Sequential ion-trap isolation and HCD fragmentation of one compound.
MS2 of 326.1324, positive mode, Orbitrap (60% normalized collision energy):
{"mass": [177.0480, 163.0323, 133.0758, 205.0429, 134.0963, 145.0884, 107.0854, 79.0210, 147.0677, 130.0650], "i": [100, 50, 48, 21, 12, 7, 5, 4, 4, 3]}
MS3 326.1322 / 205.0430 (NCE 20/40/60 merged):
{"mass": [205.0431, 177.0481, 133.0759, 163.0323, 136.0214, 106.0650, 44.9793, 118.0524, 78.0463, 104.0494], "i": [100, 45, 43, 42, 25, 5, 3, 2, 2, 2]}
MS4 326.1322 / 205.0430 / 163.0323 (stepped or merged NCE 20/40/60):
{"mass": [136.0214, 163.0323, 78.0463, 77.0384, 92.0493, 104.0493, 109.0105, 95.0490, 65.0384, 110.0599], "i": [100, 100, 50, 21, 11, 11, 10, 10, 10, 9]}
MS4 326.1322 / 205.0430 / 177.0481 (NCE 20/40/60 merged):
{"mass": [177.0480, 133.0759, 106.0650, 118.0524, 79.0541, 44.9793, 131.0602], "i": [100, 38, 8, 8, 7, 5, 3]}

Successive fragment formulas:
C18H20N3OS+, minus C8H11N gives C10H9N2OS+, minus C2H2O gives C8H7N2S+
C18H20N3OS+, minus C8H11N gives C10H9N2OS+, minus CO gives C9H9N2S+
Adduct	[M+H]+
Formula	C18H19N3OS
Name	N-(3,4-dimethylphenyl)-2-[(5-methyl-1H-benzimidazol-2-yl)sulfanyl]acetamide
Smiles	Cc1ccc2nc(SCC(=O)Nc3ccc(C)c(C)c3)[nH]c2c1
